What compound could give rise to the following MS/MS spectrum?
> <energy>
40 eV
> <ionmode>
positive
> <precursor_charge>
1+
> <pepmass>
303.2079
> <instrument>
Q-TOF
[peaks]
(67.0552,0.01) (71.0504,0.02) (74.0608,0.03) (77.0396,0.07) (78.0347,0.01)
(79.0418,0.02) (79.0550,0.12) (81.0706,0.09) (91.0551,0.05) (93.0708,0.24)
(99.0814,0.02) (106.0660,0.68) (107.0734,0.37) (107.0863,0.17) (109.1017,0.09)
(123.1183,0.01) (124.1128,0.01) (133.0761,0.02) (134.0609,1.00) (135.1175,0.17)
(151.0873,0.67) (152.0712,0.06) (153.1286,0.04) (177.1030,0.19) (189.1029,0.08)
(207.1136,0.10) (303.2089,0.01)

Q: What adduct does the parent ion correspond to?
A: [M+H]+
Q: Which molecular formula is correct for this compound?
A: C18H26N2O2
Q: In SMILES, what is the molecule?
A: CC(C(=O)NC1CCOC2(CCCCC2)C1)c1cccnc1
